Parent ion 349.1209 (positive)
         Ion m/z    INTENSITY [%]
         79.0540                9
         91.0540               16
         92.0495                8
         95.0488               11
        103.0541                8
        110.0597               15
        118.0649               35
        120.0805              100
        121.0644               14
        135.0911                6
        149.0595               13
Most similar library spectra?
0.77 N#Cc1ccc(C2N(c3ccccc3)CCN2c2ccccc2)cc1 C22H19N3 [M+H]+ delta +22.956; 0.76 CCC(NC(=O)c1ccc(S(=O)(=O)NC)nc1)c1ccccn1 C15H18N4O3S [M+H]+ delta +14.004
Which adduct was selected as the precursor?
[M+H]+
Enter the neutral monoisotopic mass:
348.1144
Anyone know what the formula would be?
C17H20N2O4S
Anyone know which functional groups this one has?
carboxylic acid; sulfonamide; benzene ring; pyridine
In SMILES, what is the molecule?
S(=O)(=O)(NCc1ncccc1CC)c1cc(C(=O)O)cc(C)c1C
Instrument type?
Orbitrap ID-X
Which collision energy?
NCE 60%
